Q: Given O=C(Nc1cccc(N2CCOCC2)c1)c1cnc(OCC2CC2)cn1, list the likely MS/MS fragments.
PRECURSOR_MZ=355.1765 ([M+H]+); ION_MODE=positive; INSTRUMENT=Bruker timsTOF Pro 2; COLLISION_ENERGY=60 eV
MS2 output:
91.055	4
95.024	100	C4H3N2O+
118.065	4	C8H8N+
120.070	7	C7H8N2+
123.019	22	C5H3N2O2+
133.077	7	C8H9N2+
134.086	7	C8H10N2+
135.092	12	C8H11N2+
147.092	7	C9H11N2+
161.071	5	C9H9N2O+
179.118	10	C10H15N2O+
CCS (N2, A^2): 200.1
